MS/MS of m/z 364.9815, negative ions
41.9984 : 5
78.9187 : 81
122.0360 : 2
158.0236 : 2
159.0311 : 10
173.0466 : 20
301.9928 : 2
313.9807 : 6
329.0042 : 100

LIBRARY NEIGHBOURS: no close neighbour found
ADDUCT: [M+Cl]-
FORMULA: C14H11BrN4O
SMILES: Cc1cc2ncc(NC(=O)c3cccc(Br)c3)cn2n1
INSTRUMENT: Orbitrap ID-X, MSn scans merged into one pseudo-MS2
COLLISION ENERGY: merged NCE 15/20/40/60
